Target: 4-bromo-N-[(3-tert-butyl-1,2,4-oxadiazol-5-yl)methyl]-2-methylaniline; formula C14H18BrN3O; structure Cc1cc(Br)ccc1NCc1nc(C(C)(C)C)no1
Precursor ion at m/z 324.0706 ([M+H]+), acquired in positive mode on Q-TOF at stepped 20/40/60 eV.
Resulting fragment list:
large, above 30% of base peak: 197.992. medium, 5-30%: 118.066; 119.074; 127.087; 168.966. small, below 5%: 89.039; 90.048; 91.055; 117.058.
